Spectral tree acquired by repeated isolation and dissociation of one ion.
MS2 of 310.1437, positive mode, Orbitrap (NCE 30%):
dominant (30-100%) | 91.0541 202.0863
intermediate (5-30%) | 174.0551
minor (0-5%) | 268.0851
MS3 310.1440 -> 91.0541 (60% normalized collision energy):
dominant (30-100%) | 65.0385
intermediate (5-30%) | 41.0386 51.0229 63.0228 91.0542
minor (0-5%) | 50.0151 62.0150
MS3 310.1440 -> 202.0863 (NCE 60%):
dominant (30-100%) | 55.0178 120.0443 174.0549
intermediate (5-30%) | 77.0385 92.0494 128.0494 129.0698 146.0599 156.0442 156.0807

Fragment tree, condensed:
C19H20NO3+ -(C12H13NO3)-> C7H7+
C19H20NO3+ -(C7H8O)-> C12H12NO2+
Q: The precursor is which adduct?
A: [M+H]+
Q: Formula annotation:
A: C19H19NO3
Q: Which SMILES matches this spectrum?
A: c1ccc2[nH]c(O)c(CCCOCc3ccccc3)c(=O)c2c1
